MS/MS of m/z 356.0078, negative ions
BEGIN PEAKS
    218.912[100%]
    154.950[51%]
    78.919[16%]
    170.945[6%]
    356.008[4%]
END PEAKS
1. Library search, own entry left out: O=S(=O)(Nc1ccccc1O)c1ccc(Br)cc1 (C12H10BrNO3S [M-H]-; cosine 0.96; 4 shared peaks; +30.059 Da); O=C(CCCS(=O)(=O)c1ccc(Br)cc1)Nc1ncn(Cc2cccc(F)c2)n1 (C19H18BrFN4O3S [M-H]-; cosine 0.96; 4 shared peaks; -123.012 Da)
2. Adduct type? [M-H]-
3. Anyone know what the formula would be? C13H16BrN3O2S
4. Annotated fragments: 218.912 C6H4BrO2S-; 154.950 C6H4Br-; 78.919 Br-
5. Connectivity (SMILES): CC(C)(C)c1cc(NS(=O)(=O)c2ccc(Br)cc2)[nH]n1
6. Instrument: Bruker timsTOF Pro 2
7. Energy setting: 40 eV
8. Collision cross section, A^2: 175.0
